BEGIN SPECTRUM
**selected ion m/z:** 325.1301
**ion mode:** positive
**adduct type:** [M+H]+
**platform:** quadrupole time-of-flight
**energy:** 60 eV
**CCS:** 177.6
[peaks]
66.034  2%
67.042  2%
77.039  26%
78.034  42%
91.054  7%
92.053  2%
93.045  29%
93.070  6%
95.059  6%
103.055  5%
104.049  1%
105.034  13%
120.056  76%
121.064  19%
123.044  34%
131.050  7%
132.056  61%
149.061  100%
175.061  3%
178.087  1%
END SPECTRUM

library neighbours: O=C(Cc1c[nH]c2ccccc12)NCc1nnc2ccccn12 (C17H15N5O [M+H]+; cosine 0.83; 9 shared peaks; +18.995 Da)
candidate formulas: C14H25FO3S2 (-0.3 ppm), C17H16N4O3 (+1.8 ppm), C14H23ClF2N2S (-3.2 ppm), C12H16F4N4O2 (+5.8 ppm), C14H26ClO4P (-8.9 ppm); 49 CHNOPSFCl formulas within 10 ppm
formula: C17H16N4O3
smiles: O=C(Cc1ccc2c(c1)OCCO2)NCc1nnc2ccccn12
